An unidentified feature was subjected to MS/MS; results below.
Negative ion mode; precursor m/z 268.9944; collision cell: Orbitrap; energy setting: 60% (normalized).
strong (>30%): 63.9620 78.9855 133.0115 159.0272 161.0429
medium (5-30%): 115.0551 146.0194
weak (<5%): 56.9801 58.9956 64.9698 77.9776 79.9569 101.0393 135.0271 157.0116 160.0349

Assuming [M-H]-, what neutral mass results? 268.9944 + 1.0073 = 270.0017 Da.
Against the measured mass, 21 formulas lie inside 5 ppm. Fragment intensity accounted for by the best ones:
C11H10O4S2 -1.4 ppm, 100%
C5H9F3O7S -1.6 ppm, 95%
C6H10F4O3S2 +3.4 ppm, 95%
C11H10O4S2 is favoured by the fragmentation data (-1.4 ppm; RDBE 7).
Fragments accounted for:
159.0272 C10H7S-, loss of CH2O4S
146.0194 C9H6S-, loss of C2H3O4S
133.0115 C8H5S-, loss of C3H4O4S
78.9855 CH3O2S-, loss of C10H6O2S
63.9620 O2S-, loss of C11H9O2S
Interpreted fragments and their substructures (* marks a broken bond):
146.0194 *Cc1c(*)sc2ccccc12
133.0115 *c1sc2ccccc2c1*
78.9855 *S(C)(=O)=O
Compound: O=S(C)(=O)Cc1c(C(=O)O)sc2ccccc12; Formula: C11H10O4S2
